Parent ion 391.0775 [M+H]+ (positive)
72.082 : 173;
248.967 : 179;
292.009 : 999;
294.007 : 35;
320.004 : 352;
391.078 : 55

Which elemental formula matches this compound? C17H19BrN4O2. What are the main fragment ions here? 320.004 C13H11BrN3O2+, 292.009 C12H11BrN3O+, 248.967 C10H6BrN2O+. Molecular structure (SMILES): CC(NC(=O)c1ccn(-c2cccc(Br)c2)n1)C(=O)N1CCCC1. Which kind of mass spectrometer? Bruker timsTOF Pro 2. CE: 20 eV. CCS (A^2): 191.4.
